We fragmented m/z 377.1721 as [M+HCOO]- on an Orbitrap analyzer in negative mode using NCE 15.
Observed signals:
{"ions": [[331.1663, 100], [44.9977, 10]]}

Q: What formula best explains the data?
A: C18H24N2O4
Q: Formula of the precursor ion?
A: C19H25N2O6-
Q: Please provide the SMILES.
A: O=C(Cc1cccc(O)c1)N1CCC(C(=O)N2CCOCC2)CC1
